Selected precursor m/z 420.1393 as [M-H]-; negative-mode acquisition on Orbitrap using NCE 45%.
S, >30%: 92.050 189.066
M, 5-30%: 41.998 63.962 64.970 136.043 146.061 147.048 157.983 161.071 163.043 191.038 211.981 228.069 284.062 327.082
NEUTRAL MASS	421.1472
CANDIDATE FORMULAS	C15H31Cl2FN3O3P (+0.4 ppm), C13H28ClN3O10 (+0.6 ppm), C20H24FN3O4S (-1.4 ppm), C15H28ClN7OS2 (-4.6 ppm); 87 CHNOPSFCl formulas within 5 ppm
FORMULA	C20H24FN3O4S
FRAGMENTS	327.082 C14H16FN2O4S-; 189.066 C10H9N2O2-; 161.071 C9H9N2O-; 136.043 C4H10NO2S-; 92.050 C6H6N-; 64.970 HO2S-; 63.962 O2S-; 41.998 CNO-
GROUPS	amide; sulfonamide; benzene ring; aryl fluoride
SMILES	CCN(CC)S(=O)(=O)c1cc(C(=O)NC(C)C(=O)Nc2ccccc2)ccc1F
